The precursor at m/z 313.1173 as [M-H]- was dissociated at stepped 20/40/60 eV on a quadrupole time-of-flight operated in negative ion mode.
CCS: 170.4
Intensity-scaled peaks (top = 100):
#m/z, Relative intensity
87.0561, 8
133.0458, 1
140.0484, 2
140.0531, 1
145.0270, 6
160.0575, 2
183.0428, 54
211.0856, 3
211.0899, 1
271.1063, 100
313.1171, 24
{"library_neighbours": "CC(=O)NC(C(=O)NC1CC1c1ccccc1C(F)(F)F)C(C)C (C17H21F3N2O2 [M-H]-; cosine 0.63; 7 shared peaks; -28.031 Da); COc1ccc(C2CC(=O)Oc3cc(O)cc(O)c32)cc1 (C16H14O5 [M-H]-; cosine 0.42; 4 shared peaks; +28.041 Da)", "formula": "C15H17F3N2O2", "fragments": "271.1063 C13H14F3N2O-; 183.0428 C10H6F3-; 145.0270 C7H4F3-; 87.0561 C3H7N2O-", "smiles": "CC(=O)N(C)CC(=O)NC1CC1c1ccccc1C(F)(F)F"}
